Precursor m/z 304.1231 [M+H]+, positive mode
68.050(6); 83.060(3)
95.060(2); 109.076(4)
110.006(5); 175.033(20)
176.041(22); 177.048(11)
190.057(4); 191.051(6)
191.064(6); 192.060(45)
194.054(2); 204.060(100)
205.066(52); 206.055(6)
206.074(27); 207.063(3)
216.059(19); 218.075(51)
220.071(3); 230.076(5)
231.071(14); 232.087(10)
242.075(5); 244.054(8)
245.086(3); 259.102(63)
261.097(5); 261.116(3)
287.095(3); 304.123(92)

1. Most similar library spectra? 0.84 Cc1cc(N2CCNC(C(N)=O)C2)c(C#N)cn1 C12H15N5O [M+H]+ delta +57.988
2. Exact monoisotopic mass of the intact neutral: 303.1154
3. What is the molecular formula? C14H17N5OS
4. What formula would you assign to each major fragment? 259.102 C13H15N4S+, 218.075 C11H12N3S+, 206.074 C10H12N3S+, 204.060 C10H10N3S+, 192.060 C9H10N3S+
5. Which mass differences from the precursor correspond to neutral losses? CH3NO (formamide (or NH3 + CO)) to 259.102
6. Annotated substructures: amide; secondary amine; piperazine; thiophene; pyrimidine
7. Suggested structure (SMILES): Cc1cc(N2CCNC(C(N)=O)C2)nc(-c2cccs2)n1
8. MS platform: Bruker timsTOF Pro 2
9. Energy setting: 40 eV
10. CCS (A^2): 169.1
